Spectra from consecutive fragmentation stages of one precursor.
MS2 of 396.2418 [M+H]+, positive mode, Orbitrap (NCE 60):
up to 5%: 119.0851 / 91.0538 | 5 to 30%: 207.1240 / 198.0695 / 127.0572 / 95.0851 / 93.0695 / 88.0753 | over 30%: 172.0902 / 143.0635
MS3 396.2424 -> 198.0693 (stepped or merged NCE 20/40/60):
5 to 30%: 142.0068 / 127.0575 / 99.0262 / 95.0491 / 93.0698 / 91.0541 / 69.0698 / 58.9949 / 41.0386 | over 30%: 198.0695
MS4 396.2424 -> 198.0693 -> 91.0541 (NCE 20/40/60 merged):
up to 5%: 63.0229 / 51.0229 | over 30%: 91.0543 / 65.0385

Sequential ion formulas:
C19H34N5O2S+ -(C11H22N2O)-> C8H12N3OS+ -(CH5N3OS)-> C7H7+
Q: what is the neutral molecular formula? C19H33N5O2S. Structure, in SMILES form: CC(C)(C)c1nnc(CNC(=O)NCC2(N3CCOCC3)CCCCC2)s1.
